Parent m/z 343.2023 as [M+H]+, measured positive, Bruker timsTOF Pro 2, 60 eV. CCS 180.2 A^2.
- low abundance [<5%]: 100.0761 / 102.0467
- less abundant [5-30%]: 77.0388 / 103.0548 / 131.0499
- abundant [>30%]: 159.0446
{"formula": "C20H26N2O3", "groups": "amide, tertiary amine, benzene ring, piperidine, morpholine, furan", "smiles": "Cc1oc2ccccc2c1C(=O)N1CCCC(CN2CCOCC2)C1"}
